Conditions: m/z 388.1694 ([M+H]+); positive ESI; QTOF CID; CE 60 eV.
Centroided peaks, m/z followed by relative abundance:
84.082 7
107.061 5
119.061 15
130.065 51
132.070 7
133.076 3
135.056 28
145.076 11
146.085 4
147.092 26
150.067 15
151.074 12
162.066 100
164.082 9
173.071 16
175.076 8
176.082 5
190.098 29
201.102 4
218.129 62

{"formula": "C20H25N3O3S", "smiles": "c1cc(C(N)=O)cc(NS(=O)(=O)c2cccc(CC)c2)c1N1CCCCC1"}
